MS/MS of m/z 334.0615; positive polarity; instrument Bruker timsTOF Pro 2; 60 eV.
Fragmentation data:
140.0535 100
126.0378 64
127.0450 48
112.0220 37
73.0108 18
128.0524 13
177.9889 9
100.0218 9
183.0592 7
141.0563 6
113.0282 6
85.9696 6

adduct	[M+H]+
neutral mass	333.0530
precursor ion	C11H14F2N5OS2+
fragments	183.0592 C8H11N2OS+; 177.9889 C4H2F2N3OS+; 128.0524 C6H10NS+; 112.0220 C5H6NS+; 100.0218 C4H6NS+
formula	C11H13F2N5OS2
rdbe	7
groups	urea, thiazole
smiles	Cc1cnc(C(C)CNC(=O)Nc2nnc(C(F)F)s2)s1
